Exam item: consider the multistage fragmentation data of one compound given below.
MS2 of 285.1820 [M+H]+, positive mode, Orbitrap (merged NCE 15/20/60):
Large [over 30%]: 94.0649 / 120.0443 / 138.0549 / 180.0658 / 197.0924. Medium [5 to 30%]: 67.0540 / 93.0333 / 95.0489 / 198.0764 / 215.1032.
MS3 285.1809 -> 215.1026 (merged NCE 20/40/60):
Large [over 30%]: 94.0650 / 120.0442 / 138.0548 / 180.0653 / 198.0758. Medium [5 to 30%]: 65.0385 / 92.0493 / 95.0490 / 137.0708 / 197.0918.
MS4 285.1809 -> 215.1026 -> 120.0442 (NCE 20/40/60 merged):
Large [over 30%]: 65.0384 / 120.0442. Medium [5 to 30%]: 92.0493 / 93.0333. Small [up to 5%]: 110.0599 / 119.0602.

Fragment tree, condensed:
C14H25N2O4+ -(C5H10)-> C9H15N2O4+ -(C2H9NO3)-> C7H6NO+
1. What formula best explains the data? C14H24N2O4
2. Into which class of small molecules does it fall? Organic acids and derivatives > Carboxylic acids and derivatives > Amino acids, peptides, and analogues
3. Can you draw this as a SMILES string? CCC(CC)OC1C=C(C(=O)O)CC(N)C1NC(C)=O
4. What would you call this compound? Oseltamivir acid
